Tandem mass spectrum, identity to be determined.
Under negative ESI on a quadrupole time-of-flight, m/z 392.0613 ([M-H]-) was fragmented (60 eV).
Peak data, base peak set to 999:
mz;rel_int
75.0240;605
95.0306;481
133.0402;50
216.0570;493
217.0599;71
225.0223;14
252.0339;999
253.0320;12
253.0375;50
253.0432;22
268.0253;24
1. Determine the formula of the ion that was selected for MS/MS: C21H12ClFN3O2-
2. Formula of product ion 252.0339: C14H7ClN3-
3. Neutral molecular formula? C21H13ClFN3O2
4. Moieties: amide; phenol; benzene ring; aryl fluoride; aryl chloride
5. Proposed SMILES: c1c(Cl)ccc(NC(=O)c2ccc(F)cc2)c1-c1nc2ccccc2nc1O
